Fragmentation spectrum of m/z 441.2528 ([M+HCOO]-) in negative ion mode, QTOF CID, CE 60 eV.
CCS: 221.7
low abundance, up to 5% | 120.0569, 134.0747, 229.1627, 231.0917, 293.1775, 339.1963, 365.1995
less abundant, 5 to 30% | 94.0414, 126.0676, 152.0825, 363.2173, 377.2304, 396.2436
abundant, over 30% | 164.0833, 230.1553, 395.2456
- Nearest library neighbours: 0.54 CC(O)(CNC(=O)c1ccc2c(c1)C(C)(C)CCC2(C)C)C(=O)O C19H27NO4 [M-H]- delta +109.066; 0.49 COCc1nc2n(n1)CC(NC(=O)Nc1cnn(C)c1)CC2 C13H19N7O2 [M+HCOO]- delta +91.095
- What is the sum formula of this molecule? C23H32N4O2
- Neutral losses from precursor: CH2O2 (formic acid from the adduct) to 395.2456
- 2D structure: COCc1nc2n(n1)CC(NC(=O)c1ccc3c(c1)C(C)(C)CCC3(C)C)CC2
